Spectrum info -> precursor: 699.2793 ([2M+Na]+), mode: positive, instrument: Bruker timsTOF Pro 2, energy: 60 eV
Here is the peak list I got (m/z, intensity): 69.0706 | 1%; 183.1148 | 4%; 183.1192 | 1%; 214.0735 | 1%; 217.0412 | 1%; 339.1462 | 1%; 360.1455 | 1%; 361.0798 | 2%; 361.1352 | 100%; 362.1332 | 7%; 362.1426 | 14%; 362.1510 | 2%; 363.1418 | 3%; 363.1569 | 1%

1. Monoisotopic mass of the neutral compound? 338.1442
2. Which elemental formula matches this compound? C17H20F2N2O3
3. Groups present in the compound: amide, lactam, benzene ring, aryl fluoride
4. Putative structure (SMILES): N(C(=O)C1CCC(=O)N1C(C)C)C1(c2c(F)cccc2F)COC1
